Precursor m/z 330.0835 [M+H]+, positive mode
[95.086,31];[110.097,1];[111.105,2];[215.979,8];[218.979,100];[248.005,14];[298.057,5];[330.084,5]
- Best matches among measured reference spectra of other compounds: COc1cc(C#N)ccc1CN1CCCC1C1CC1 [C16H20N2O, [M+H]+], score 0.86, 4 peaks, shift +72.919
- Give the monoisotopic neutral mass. 329.0756
- Identify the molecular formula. C14H19NO4S2
- Report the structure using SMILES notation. COC(=O)c1scc(C)c1S(=O)(=O)N1CC2C(C1)C2(C)C
- Instrument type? Bruker timsTOF Pro 2
- CE: 20 eV
- CCS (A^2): 169.8
